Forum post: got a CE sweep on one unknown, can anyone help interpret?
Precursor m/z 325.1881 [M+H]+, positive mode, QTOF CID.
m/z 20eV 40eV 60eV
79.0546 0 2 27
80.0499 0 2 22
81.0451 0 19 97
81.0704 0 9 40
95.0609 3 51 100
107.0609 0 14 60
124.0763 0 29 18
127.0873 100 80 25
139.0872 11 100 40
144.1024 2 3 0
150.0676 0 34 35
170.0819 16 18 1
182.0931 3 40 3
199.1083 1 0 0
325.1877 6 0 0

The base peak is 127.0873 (C6H11N2O+) when the collision energy is low and 95.0609 (C5H7N2+) when it is high.
Fragments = 182.0931 C8H12N3O2+, 170.0819 C8H12NO3+, 150.0676 C7H8N3O+, 139.0872 C7H11N2O+, 127.0873 C6H11N2O+, 124.0763 C7H10NO+, 107.0609 C6H7N2+, 95.0609 C5H7N2+
Formula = C15H24N4O4
Smiles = COCCn1cc(CNC(=O)N2CCC(C(=O)O)C(C)C2)cn1
